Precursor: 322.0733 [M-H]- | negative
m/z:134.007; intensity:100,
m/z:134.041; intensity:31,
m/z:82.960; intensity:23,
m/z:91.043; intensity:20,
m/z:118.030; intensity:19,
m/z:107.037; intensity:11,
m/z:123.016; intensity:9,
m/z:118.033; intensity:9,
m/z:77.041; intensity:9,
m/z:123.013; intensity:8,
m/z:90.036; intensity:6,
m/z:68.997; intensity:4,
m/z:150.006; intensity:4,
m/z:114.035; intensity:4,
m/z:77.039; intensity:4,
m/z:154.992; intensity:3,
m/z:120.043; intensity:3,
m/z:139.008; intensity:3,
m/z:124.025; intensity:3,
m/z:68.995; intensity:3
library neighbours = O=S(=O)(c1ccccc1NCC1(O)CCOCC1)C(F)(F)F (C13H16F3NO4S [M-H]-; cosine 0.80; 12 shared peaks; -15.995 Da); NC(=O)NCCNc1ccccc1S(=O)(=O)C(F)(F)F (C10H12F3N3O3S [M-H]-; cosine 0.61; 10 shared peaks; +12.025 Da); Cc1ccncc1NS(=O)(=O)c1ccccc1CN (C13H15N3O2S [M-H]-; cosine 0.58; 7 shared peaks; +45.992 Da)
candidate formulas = C13H16F3NO3S (+0.9 ppm), C13H14ClF4N3 (-2.0 ppm), C8H20ClFN3O5P (-2.3 ppm); 65 CHNOPSFCl formulas within 10 ppm
formula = C13H16F3NO3S
fragments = 114.035 C8H4N-; 91.043 C6H5N-; 77.039 C6H5-
rdbe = 5
smiles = O=S(=O)(c1ccccc1NCC1(O)CCCC1)C(F)(F)F
instrument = Bruker timsTOF Pro 2
collision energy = 60 eV
ccs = 162.1
